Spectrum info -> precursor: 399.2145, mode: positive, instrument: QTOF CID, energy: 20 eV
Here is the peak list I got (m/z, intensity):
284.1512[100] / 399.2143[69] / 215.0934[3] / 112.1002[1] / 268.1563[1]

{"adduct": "[M+H]+", "formula": "C20H26N6O3", "precursor_ion": "C20H27N6O3+", "fragments": "284.1512 C15H18N5O+, 215.0934 C11H11N4O+", "smiles": "CC(C(=O)N1CCOCC1)N1CCN(C(=O)c2cc(-n3ccnc3)ccn2)CC1"}
